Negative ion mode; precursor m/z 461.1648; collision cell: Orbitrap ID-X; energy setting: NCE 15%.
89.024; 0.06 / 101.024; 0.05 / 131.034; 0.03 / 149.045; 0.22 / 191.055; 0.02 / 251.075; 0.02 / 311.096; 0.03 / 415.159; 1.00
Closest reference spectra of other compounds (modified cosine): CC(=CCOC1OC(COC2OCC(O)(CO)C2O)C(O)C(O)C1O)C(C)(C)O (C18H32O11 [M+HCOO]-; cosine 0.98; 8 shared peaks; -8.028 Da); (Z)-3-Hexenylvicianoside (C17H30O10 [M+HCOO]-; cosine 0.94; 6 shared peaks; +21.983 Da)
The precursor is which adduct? [M+HCOO]-
Mass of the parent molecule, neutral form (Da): 416.1682
Write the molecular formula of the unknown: C19H28O10
For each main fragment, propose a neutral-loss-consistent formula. 415.159 C19H27O10-; 149.045 C5H9O5-; 131.034 C5H7O4-; 101.024 C4H5O3-; 89.024 C3H5O3-
Which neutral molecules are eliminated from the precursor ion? CH2O2 (formic acid from the adduct) to 415.159
Biosynthetic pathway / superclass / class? Shikimates and Phenylpropanoids; Phenylethanoids (C6-C2); Phenylethanoids
Which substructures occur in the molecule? alcohol; glycoside; benzene ring
Give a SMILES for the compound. OCC1(O)COC(OCC2OC(OCCc3ccccc3)C(O)C(O)C2O)C1O
Compound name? Icariside D1
Occurs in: Atractylodes lancea, Atractylodes japonica, among others
